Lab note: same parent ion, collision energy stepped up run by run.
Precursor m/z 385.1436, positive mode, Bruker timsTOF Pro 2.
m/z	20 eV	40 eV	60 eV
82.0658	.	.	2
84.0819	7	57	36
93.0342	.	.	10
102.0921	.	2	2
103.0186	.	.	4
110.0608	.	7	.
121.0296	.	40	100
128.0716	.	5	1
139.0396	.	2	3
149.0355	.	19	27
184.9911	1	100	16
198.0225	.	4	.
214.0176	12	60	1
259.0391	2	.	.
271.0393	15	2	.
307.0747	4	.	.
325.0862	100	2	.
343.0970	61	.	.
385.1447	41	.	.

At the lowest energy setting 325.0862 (C14H17N2O5S+) is the base peak; at the highest, 121.0296 (C7H5O2+) is.
Adduct: [M+H]+
Formula: C17H24N2O6S
Smiles: c1cc(C(=O)O)ccc1S(=O)(=O)NCC(=O)N1CCC(OC(C)C)CC1
